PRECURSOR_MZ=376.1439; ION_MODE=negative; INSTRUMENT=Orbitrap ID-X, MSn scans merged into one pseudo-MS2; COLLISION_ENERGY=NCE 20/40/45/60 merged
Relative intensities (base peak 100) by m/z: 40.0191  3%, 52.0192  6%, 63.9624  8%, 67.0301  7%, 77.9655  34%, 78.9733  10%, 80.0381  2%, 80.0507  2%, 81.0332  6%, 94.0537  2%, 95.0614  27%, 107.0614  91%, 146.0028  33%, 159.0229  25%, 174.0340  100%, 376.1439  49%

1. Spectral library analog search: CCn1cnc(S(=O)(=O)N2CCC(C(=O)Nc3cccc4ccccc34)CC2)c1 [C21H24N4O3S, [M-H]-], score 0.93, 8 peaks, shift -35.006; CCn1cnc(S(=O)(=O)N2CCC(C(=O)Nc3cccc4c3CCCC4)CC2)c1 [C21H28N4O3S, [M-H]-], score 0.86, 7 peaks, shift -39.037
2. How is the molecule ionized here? [M-H]-
3. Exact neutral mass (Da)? 377.1522
4. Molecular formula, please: C17H23N5O3S
5. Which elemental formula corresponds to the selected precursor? C17H22N5O3S-
6. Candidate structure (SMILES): CCn1cnc(S(=O)(=O)N2CCC(C(=O)Nc3ncccc3C)CC2)c1
7. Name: 1-[(1-ethyl-1H-imidazol-4-yl)sulfonyl]-N-(3-methylpyridin-2-yl)piperidine-4-carboxamide
